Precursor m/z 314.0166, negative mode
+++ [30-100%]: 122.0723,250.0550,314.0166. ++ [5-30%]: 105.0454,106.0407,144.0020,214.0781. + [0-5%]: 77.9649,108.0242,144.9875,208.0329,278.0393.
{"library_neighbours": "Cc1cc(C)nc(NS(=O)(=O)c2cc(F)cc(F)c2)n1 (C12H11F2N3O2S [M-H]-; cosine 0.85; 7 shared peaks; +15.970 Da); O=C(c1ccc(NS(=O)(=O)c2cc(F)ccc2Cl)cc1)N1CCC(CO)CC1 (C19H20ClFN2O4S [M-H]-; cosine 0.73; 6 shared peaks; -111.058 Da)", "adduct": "[M-H]-", "formula": "C12H11ClFN3O2S", "precursor_ion": "C12H10ClFN3O2S-", "groups": "sulfonamide; benzene ring; pyrimidine; aryl fluoride; aryl chloride", "smiles": "Cc1cc(C)nc(NS(=O)(=O)c2cc(F)ccc2Cl)n1", "instrument": "Bruker timsTOF Pro 2", "collision_energy": "stepped 20/40/60 eV", "ccs": "163.5"}
